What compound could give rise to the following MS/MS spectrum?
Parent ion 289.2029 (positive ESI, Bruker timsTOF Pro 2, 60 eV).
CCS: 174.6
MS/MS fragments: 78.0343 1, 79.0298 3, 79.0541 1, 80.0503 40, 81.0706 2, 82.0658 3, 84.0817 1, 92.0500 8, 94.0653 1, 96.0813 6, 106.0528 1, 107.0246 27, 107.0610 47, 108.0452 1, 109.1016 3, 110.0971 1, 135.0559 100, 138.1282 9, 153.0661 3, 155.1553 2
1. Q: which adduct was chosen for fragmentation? [M+H]+
2. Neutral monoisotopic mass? 288.1950
3. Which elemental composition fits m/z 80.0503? C5H6N+
4. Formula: C16H24N4O
5. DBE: 7
6. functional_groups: amide, secondary amine, piperidine, pyrrolidine, imidazole
7. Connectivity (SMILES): CC1CC2(CCNCC2)CN1C(=O)c1c[nH]c(C2CC2)n1
8. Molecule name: 2-(2-cyclopropyl-1H-imidazole-4-carbonyl)-3-methyl-2,8-diazaspiro[4.5]decane
